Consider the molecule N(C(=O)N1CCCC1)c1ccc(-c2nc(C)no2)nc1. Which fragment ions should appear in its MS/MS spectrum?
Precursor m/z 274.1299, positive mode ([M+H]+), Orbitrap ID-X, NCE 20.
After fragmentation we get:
Tall, > 30 %: 72.0807 [C4H10N+] / 203.0566 [C9H7N4O2+]
Medium, 5–30 %: 165.0297 / 274.1304 [C13H16N5O2+]
